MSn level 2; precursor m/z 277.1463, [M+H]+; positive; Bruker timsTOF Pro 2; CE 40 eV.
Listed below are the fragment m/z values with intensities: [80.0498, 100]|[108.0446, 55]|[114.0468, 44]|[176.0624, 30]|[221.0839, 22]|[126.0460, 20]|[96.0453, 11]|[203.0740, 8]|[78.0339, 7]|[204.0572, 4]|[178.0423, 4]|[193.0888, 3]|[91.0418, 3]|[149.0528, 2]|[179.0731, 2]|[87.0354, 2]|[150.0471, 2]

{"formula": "C14H17FN4O", "smiles": "CCC(C)Oc1cc(CNc2ncc(F)cn2)ccn1"}
